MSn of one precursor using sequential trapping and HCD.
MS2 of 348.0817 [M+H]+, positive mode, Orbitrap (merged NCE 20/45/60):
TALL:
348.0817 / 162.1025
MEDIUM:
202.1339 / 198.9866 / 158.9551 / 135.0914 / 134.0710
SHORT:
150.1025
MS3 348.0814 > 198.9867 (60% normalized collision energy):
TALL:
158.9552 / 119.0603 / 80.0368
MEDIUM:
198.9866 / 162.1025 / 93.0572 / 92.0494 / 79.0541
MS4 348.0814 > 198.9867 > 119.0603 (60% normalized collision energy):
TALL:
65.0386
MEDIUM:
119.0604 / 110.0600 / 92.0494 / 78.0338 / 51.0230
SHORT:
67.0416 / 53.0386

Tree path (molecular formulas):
C15H19BrN5+ -(C8H11N3)-> C7H8BrN2+ -(BrH)-> C7H7N2+
Which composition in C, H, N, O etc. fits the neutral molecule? C15H18BrN5
What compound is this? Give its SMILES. Brc1cnn(CC2CN(c3ncnc4c3CCCC4)C2)c1
